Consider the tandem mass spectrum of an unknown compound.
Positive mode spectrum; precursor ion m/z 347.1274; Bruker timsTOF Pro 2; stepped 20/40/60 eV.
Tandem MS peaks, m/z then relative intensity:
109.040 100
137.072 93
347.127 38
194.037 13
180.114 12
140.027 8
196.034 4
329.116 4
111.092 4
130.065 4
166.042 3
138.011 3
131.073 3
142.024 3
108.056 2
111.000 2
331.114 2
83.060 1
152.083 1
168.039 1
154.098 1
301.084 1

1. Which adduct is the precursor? [M+H]+
2. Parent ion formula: C17H20ClN4O2+
3. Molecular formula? C17H19ClN4O2
4. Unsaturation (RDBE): 10
5. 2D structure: N1(c2cccc(Cl)c2)CCC(NC(=O)c2cc(C)nn2CC)C1=O
